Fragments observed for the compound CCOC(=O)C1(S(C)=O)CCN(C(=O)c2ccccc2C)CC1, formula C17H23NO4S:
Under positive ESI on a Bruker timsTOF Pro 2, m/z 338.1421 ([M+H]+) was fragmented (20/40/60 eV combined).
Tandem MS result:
274.144 ... 100 <C16H20NO3+>; 119.050 ... 96 <C8H7O+>; 91.055 ... 54 <C7H7+>; 202.123 ... 28 <C13H16NO+>; 156.102 ... 7 <C8H14NO2+>; 246.113 ... 6 <C14H16NO3+>; 228.102 ... 6 <C14H14NO2+>; 200.108 ... 5 <C13H14NO+>; 188.107 ... 5 <C12H14NO+>; 110.060 ... 4; 111.044 ... 4 <C6H7O2+>; 160.076 ... 3 <C10H10NO+>; 118.042 ... 3 <C8H6O+>; 99.045 ... 3 <C5H7O2+>
CCS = 251.9
